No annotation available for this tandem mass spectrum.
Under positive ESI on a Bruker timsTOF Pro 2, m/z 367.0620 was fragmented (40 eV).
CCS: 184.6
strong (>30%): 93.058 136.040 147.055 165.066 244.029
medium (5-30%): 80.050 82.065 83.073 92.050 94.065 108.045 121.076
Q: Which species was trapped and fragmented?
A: [M+H]+
Q: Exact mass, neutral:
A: 366.0538
Q: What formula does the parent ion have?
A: C17H17Cl2N2O3+
Q: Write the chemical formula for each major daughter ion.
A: 244.029 C11H12Cl2NO+; 165.066 C8H9N2O2+; 136.040 C7H6NO2+
Q: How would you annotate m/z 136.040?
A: C7H6NO2+
Q: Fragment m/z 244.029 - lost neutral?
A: C6H5NO2
Q: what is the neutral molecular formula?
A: C17H16Cl2N2O3
Q: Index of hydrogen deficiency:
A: 10
Q: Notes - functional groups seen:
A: carboxylic acid; tertiary amine; benzene ring; pyridine; pyrrolidine; aryl chloride
Q: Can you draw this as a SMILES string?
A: O=C(O)c1cccnc1CN1CCC(Oc2ccc(Cl)c(Cl)c2)C1
